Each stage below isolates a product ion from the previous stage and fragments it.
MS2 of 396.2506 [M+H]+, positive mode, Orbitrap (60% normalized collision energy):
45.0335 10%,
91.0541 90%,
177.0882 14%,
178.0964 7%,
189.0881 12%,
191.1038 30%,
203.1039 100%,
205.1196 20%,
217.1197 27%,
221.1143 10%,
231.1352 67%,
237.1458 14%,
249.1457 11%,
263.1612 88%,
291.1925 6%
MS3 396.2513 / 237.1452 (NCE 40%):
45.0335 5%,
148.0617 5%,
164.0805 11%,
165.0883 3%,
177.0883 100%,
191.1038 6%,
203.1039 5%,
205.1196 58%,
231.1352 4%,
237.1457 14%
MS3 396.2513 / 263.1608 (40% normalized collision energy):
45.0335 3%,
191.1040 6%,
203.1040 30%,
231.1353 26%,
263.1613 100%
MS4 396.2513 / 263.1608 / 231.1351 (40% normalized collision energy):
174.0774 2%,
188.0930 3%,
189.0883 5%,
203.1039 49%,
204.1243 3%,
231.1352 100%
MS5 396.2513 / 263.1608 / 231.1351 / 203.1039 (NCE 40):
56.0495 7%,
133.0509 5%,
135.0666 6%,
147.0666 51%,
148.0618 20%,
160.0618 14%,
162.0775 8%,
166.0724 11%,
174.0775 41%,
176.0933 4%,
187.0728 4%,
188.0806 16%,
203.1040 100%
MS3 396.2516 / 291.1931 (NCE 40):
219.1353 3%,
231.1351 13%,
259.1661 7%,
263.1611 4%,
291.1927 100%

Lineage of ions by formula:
C21H30N7O+, minus C11H13N gives C10H17N6O+
C21H30N7O+, minus C9H11N gives C12H19N6O+, minus CH4O gives C11H15N6+, minus C2H4 gives C9H11N6+
C21H30N7O+, minus C7H7N gives C14H23N6O+
formula	C21H29N7O
smiles	COCCCNc1nc(N2CCN(Cc3ccccc3)CC2)nc2c1cnn2C
